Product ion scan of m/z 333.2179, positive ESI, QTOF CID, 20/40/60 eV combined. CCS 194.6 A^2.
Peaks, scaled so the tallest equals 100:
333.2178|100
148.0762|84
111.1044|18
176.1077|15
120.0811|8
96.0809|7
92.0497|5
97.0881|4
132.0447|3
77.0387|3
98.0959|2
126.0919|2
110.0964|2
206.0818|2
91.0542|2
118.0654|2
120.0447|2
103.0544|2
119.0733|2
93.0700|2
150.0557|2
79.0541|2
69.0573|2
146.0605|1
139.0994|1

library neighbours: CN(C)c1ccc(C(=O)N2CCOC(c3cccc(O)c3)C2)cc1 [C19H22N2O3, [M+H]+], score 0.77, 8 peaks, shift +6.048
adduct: [M+H]+
candidate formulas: C19H28N2O3 (+1.9 ppm), C17H25FN6 (-5.6 ppm), C19H31ClF2 (+7.2 ppm); 19 CHNOPSFCl formulas within 10 ppm
formula: C19H28N2O3
fragments: 176.1077 C11H14NO+, 148.0762 C9H10NO+, 120.0811 C8H10N+, 111.1044 C7H13N+, 96.0809 C6H10N+
smiles: CCN(CC)c1ccc(C(=O)OCC(=O)N2CCC(C)CC2)cc1
